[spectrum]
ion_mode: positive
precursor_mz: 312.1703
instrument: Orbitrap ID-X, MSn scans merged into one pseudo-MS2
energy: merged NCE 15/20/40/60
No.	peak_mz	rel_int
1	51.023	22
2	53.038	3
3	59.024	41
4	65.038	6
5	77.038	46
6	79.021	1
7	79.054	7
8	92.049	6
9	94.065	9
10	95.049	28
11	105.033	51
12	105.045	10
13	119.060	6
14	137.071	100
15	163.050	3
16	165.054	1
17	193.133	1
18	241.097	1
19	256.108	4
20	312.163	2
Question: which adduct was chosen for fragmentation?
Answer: [M+H]+
Question: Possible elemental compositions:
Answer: C8H19F2N9O2 (+0.1 ppm), C15H25ClF3N (+0.8 ppm), C18H21N3O2 (-1.1 ppm); 13 CHNOPSFCl formulas within 5 ppm
Question: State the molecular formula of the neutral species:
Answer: C18H21N3O2
Question: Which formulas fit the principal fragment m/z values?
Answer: 137.071 C7H9N2O+; 105.045 C6H5N2+; 105.033 C7H5O+; 94.065 C6H8N+; 79.054 C6H7+; 77.038 C6H5+; 59.024 CH3N2O+; 51.023 C4H3+
Question: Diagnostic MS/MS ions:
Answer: 105.033 = benzoyl; 77.038 = phenyl
Question: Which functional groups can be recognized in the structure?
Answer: amide; urea; benzene ring
Question: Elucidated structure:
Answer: c1cccc(C(=O)N(NC(=O)Nc2ccccc2)C(C)(C)C)c1
